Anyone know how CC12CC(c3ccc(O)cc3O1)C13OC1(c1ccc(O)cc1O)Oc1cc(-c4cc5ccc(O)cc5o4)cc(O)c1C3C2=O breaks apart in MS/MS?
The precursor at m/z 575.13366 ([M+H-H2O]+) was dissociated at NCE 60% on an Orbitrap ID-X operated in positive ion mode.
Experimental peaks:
450.07159	76
439.08118	59
437.10214	149
419.09143	58
303.06570	40
161.05919	78
137.02289	999
81.03305	116
